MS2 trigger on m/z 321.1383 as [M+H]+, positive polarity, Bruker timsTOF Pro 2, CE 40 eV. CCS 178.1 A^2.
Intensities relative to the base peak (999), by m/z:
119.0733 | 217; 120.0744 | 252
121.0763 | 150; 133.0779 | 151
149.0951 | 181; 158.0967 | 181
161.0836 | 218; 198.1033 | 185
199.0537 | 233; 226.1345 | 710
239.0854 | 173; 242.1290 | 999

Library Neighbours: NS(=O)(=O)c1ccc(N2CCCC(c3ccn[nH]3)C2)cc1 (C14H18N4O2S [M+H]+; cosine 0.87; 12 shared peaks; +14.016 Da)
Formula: C15H20N4O2S
Fragments: 239.0854 C11H15N2O2S+, 226.1345 C14H16N3+, 199.0537 C8H11N2O2S+, 198.1033 C12H12N3+, 158.0967 C11H12N+, 121.0763 C7H9N2+, 119.0733 C8H9N+
Smiles: CNS(=O)(=O)c1ccc(N2CCCC(c3ccn[nH]3)C2)cc1
